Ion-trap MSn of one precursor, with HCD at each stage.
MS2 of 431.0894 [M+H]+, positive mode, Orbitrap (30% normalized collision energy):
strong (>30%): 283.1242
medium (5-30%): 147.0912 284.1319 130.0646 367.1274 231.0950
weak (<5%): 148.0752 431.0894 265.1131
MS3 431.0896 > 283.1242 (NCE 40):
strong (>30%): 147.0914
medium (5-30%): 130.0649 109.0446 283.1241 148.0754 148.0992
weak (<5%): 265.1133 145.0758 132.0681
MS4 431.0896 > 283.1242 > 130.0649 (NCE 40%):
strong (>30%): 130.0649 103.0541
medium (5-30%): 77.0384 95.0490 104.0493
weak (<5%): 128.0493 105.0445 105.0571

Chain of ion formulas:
C21H20FN2O3S2+ -(C4H4O2S2)-> C17H16FN2O+ -(C8H8FNO)-> C9H8N+
{"formula": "C21H19FN2O3S2", "smiles": "O=C(Cc1ccc(F)cc1)Nc1ccc2c(c1)N(S(=O)(=O)c1cccs1)CCC2"}
